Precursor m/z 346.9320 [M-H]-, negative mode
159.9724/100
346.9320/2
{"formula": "C13H8Cl4N2O", "fragments": "159.9724 C6H4Cl2N-", "class": "Benzenoids > Benzene and substituted derivatives > N-phenylureas", "name": "1,3-bis(3,5-dichlorophenyl)urea", "smiles": "c1(Cl)cc(Cl)cc(NC(=O)Nc2cc(Cl)cc(Cl)c2)c1", "instrument": "Orbitrap ID-X", "collision_energy": "NCE 20%"}
